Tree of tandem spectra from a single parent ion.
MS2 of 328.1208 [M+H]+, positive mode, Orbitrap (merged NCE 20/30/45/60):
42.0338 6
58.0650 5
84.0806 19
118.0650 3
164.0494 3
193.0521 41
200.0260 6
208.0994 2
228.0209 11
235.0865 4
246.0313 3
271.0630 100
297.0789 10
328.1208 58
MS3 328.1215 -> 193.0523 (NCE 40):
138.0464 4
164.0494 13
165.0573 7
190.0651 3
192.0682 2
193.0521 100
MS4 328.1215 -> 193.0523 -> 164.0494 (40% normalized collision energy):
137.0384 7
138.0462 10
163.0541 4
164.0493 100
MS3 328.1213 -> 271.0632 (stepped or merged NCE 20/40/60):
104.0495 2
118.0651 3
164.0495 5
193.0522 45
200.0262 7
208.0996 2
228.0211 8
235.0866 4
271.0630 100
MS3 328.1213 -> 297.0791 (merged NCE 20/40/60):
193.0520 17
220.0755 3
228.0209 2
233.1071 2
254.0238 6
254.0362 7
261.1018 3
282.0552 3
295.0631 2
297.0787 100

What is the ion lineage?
C18H19ClN3O+ -(C8H9NO)-> C10H10ClN2+
C18H19ClN3O+ -(C3H7N)-> C15H12ClN2O+
C18H19ClN3O+ -(CH5N)-> C17H14ClN2O+
Assigned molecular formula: C18H18ClN3O
Chemical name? loxapine
Output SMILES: CN1CCN(C2=Nc3ccccc3Oc3ccc(Cl)cc32)CC1
